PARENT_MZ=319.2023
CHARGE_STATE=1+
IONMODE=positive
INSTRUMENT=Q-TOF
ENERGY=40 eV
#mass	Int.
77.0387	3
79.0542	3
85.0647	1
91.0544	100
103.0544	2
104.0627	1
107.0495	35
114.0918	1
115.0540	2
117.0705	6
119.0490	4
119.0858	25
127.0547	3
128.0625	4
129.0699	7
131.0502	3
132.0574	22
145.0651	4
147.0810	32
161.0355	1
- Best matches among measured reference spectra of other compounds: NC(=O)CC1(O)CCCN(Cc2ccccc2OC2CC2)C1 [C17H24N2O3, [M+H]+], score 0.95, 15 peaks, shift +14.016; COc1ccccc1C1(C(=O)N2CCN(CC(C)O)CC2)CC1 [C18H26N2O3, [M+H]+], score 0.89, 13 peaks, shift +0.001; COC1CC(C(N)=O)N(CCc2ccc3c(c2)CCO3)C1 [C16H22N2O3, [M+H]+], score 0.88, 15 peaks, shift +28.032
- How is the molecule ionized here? [M+H]+
- Formula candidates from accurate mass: C18H26N2O3 (+2.1 ppm), C16H28F2N2S (+2.8 ppm), C16H31O4P (-3.1 ppm), C17H31ClO3 (-3.6 ppm), C13H26F4N2O2 (+6.2 ppm); 17 CHNOPSFCl formulas within 10 ppm
- Predicted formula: C18H26N2O3
- MS2 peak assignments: 147.0810 C10H11O+, 107.0495 C7H7O+, 91.0544 C7H7+
- Which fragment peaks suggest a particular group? 91.0544 = benzyl/tropylium
- 2D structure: CNC(=O)C1(COC)CCCN1Cc1ccccc1OC1CC1
- Common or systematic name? 1-[(2-cyclopropoxyphenyl)methyl]-2-(methoxymethyl)-N-methylpyrrolidine-2-carboxamide
